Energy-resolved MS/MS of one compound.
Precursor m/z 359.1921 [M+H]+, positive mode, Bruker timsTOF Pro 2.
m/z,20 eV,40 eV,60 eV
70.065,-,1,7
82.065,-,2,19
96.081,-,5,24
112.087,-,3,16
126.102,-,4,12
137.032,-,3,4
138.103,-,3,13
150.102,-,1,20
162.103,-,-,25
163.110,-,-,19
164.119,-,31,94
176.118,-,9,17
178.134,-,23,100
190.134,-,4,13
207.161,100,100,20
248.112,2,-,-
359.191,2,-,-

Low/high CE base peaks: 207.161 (C11H19N4+) / 178.134 (C10H16N3+).
1. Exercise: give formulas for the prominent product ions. 207.161 C11H19N4+; 190.134 C11H16N3+; 178.134 C10H16N3+; 176.118 C10H14N3+; 164.119 C9H14N3+; 162.103 C9H12N3+; 150.102 C8H12N3+; 138.103 C7H12N3+
2. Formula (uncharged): C14H21F3N8
3. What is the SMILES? CC(C)c1nc(C2CCCCN2Cc2nnnn2CC(F)(F)F)n[nH]1
